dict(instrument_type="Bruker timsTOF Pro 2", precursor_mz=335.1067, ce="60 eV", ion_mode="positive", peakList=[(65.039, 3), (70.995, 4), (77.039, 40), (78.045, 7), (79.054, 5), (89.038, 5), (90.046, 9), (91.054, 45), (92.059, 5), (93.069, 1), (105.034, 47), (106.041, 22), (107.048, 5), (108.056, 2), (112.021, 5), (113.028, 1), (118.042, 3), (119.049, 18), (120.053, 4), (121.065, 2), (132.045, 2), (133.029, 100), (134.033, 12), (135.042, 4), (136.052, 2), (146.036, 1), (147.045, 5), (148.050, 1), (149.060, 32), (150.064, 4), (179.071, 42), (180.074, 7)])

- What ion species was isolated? [M+H]+
- Neutral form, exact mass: 334.0987
- Any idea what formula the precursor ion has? C16H19N2O4S+
- Which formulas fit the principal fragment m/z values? 179.071 C10H11O3+, 133.029 C8H5O2+, 105.034 C7H5O+, 91.054 C7H7+, 77.039 C6H5+
- Formula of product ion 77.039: C6H5+
- What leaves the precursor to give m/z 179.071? C6H8N2OS
- Diagnostic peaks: 105.034 = benzoyl; 91.054 = benzyl/tropylium; 77.039 = phenyl
- Molecular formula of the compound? C16H18N2O4S
- Sum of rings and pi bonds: 9
- functional_groups: ester, amide, methoxy, benzene ring, thiazole
- Identify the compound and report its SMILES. COC(=O)c1cc(CNC(=O)Cc2csc(C)n2)ccc1OC
- Library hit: methyl 2-methoxy-5-{[2-(2-methyl-1,3-thiazol-4-yl)acetamido]methyl}benzoate
